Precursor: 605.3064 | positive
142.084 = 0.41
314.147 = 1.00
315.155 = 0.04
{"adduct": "[2M+Na]+", "neutral_mass": "291.1583", "formula": "C15H21N3O3", "smiles": "COCC(C)(O)CNC(=O)NC(C)c1cccc(C#N)c1", "instrument": "Bruker timsTOF Pro 2", "collision_energy": "60 eV", "ccs": "226.1"}
